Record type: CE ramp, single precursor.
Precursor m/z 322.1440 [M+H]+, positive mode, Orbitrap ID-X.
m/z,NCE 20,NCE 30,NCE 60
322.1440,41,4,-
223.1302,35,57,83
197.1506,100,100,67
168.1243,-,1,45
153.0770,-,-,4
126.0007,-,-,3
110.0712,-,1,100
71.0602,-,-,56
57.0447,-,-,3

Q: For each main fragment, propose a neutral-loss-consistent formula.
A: 223.1302 C9H15N6O+; 197.1506 C8H17N6+; 168.1243 C7H14N5+
Q: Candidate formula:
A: C13H19N7OS
Q: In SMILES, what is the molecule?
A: CN(C)c1nc(CNC(=O)Nc2cccs2)nc(N(C)C)n1
